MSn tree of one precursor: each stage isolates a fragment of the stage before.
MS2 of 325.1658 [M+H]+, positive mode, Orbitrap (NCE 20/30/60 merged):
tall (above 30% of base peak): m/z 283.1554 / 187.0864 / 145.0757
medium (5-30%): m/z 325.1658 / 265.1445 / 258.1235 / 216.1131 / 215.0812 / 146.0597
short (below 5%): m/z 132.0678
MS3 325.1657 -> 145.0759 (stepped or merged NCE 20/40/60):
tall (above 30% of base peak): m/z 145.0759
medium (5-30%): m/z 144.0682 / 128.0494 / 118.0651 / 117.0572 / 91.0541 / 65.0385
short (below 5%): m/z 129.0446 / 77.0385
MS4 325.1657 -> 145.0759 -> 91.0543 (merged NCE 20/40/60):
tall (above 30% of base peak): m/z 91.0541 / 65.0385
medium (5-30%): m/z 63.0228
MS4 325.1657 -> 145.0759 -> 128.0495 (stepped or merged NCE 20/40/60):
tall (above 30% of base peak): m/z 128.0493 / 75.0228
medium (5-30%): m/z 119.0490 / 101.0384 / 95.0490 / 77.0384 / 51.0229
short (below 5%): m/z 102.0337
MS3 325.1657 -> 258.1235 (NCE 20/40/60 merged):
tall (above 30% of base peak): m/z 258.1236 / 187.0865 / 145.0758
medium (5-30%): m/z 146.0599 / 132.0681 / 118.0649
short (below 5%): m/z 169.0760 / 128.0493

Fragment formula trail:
C18H21N4O2+ -(C9H12N2O2)-> C9H9N2+ -(C2H2N2)-> C7H7+
C18H21N4O2+ -(C9H12N2O2)-> C9H9N2+ -(H3N)-> C9H6N+
C18H21N4O2+ -(C4H5N)-> C14H16N3O2+
Question: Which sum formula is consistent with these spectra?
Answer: C18H20N4O2
Question: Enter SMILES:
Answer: c1cn(CC(=O)NCCn2cccc2)c2cccc(NC(C)=O)c12
